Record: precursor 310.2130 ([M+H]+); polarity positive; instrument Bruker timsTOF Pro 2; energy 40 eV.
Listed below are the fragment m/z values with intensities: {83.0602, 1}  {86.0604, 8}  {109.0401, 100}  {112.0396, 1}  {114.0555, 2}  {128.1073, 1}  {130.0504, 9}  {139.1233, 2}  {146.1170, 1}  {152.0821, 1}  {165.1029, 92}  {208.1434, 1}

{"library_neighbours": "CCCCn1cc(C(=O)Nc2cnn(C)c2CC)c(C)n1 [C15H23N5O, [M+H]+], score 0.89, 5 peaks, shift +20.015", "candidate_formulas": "C9H27N9OS (-0.7 ppm), C16H27N3O3 (+1.6 ppm), C16H27F4N (-7.2 ppm), C13H31N3O3S (-9.3 ppm), C14H26F3N3O (+9.5 ppm); 14 CHNOPSFCl formulas within 10 ppm", "formula": "C16H27N3O3", "fragments": "165.1029 C9H13N2O+; 109.0401 C5H5N2O+; 86.0604 C4H8NO+", "smiles": "CCCCn1cc(C(=O)N2CCOCC2CC(C)O)c(C)n1"}
